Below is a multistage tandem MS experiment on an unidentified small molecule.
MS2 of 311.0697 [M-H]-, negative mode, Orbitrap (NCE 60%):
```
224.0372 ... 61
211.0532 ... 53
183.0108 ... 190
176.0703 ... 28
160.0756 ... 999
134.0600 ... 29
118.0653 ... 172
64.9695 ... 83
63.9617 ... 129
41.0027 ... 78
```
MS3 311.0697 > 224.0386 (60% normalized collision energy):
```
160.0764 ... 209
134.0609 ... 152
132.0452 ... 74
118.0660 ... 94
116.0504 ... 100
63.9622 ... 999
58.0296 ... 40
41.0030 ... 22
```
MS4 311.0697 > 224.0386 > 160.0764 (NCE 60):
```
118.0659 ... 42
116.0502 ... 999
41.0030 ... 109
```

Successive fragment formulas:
C13H15N2O5S- -(C3H5NO2)-> C10H10NO3S- -(O2S)-> C10H10NO-
1. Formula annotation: C13H16N2O5S
2. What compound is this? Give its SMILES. CC(=O)N1CCc2ccc(S(=O)(=O)N(C)CC(=O)O)cc21
